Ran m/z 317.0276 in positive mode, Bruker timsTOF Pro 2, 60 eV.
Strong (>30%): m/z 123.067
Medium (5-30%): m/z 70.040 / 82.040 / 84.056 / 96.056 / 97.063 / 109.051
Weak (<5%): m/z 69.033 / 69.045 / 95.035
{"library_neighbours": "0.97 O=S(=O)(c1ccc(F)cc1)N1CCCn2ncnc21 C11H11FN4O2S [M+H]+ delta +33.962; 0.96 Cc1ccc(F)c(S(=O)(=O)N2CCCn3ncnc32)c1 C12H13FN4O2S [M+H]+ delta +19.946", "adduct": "[M+H]+", "formula": "C11H10ClFN4O2S", "precursor_ion": "C11H11ClFN4O2S+", "fragments": "123.067 C5H7N4+; 109.051 C4H5N4+; 96.056 C4H6N3+; 82.040 C3H4N3+; 70.040 C2H4N3+", "rdbe": "8", "name": "4-(2-chloro-5-fluorobenzenesulfonyl)-4H,5H,6H,7H-[1,2,4]triazolo[1,5-a]pyrimidine", "smiles": "O=S(=O)(c1cc(F)ccc1Cl)N1CCCn2ncnc21"}
